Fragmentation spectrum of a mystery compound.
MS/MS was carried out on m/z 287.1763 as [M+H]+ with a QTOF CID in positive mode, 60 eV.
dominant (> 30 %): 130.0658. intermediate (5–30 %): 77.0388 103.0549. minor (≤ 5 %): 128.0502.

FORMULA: C17H22N2O2
SMILES: CN(CC1CC(O)C1)C(=O)CCc1ccc2[nH]ccc2c1
NAME: N-[(3-hydroxycyclobutyl)methyl]-3-(1H-indol-5-yl)-N-methylpropanamide
